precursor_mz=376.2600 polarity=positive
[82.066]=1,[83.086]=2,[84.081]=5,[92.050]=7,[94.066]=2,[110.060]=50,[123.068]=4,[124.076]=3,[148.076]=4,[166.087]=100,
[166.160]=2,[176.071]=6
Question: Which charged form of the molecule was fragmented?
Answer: [M+H]+
Question: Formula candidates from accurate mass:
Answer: C21H33N3O3 (+1.4 ppm), C19H35F2N3S (+2.0 ppm), C16H31F2N7O (-8.2 ppm); 21 CHNOPSFCl formulas within 10 ppm
Question: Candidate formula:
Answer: C21H33N3O3
Question: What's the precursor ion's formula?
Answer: C21H34N3O3+
Question: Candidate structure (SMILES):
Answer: Cc1ccn(CC(C)(O)C(=O)NC2CCN(C3CCCCC3)CC2)c(=O)c1
Question: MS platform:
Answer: Bruker timsTOF Pro 2
Question: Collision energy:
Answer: 60 eV
Question: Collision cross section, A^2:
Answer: 190.6
